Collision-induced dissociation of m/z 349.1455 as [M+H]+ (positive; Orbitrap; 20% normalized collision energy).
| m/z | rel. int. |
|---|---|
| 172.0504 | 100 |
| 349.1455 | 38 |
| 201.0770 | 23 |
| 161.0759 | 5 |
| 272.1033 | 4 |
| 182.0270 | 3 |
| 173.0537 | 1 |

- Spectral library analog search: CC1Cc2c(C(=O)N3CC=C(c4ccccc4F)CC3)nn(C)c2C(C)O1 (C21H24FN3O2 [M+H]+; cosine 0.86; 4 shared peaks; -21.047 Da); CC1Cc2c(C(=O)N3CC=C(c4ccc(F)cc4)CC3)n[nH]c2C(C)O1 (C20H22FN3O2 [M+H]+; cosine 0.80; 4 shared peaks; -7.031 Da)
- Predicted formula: C20H17FN4O
- The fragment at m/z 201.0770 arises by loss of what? C10H9F
- Anyone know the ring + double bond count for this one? 14
- Enter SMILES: O=C(c1ccc(-n2cncn2)cc1)N1CC=C(c2ccc(F)cc2)CC1
